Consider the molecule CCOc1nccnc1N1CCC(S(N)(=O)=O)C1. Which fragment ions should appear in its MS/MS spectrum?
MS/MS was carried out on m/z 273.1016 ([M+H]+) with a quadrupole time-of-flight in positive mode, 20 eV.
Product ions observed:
164.082  38.1
192.114  52.1
245.071  21.8
273.102  100.0
CCS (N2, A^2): 158.1
